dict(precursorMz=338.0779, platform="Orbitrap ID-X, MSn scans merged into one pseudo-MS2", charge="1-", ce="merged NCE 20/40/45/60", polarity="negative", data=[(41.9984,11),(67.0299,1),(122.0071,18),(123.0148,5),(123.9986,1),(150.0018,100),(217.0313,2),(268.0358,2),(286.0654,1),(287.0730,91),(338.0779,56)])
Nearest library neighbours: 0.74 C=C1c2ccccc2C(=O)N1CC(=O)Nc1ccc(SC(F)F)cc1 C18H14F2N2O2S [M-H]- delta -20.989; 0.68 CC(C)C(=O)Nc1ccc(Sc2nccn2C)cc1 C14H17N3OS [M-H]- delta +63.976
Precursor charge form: [M-H]-
Computed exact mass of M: 339.0853
What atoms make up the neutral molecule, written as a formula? C15H15F2N3O2S
What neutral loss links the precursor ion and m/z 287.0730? CHF2
Which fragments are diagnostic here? 41.9984 = cyanate
How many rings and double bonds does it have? 9
SMILES: O=C(Nc1ccc(SC(F)F)cc1)c1cc2n(n1)CCCC2O
